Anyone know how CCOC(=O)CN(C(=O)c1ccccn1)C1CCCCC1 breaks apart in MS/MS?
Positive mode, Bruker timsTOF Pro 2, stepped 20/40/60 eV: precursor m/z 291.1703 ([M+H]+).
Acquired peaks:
78.0345:491 106.0292:356 135.0560:999 163.0506:310 163.0873:47 191.0826:51 209.0926:756 291.1711:47
